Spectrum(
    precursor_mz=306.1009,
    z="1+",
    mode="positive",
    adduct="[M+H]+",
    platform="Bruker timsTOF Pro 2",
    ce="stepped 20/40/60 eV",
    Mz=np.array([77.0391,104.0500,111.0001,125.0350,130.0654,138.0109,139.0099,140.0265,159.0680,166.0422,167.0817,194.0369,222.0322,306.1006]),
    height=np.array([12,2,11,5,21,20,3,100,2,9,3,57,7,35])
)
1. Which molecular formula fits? C15H16ClN3O2
2. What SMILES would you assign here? CC(C)c1noc(C2CC(=O)N(c3ccccc3Cl)C2)n1
